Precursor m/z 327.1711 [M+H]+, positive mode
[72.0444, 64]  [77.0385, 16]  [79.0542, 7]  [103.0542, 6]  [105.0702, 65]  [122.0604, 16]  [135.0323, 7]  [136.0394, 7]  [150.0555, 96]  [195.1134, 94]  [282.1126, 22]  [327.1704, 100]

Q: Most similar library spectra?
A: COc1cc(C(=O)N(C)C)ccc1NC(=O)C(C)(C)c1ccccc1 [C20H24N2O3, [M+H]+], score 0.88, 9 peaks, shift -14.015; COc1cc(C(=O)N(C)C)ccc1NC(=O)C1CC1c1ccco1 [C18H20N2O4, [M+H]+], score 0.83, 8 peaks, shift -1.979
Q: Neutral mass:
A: 326.1630
Q: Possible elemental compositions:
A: C19H22N2O3 (+2.4 ppm), C15H26F3O2P (+4.8 ppm), C13H23N6O2P (+5.6 ppm), C13H27ClN2O5 (+9.1 ppm), C12H27N2O6P (+9.7 ppm); 40 CHNOPSFCl formulas within 10 ppm
Q: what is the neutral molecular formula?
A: C19H22N2O3
Q: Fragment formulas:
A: 195.1134 C10H15N2O2+, 150.0555 C8H8NO2+, 105.0702 C8H9+
Q: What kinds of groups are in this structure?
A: amide; methoxy; benzene ring
Q: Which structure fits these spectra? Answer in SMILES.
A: COc1cc(C(=O)N(C)C)ccc1NC(=O)Cc1ccccc1C
Q: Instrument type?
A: Bruker timsTOF Pro 2
Q: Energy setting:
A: 20/40/60 eV combined
Q: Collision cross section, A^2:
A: 183.9
